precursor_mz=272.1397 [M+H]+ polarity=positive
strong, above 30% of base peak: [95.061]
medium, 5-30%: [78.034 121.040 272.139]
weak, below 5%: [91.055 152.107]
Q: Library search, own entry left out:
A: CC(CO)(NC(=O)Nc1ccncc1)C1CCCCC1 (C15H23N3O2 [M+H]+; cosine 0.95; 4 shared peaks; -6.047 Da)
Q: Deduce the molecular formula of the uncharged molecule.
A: C15H17N3O2
Q: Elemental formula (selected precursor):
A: C15H18N3O2+
Q: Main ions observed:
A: 121.040 C6H5N2O+, 95.061 C5H7N2+, 78.034 C5H4N+
Q: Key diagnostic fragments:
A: 91.055 = benzyl/tropylium
Q: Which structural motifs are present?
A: alcohol; urea; benzene ring; pyridine
Q: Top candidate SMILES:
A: O=C(Nc1ccncc1)NC(CO)Cc1ccccc1
Q: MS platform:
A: Bruker timsTOF Pro 2
Q: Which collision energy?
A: stepped 20/40/60 eV
Q: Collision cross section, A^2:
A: 167.4
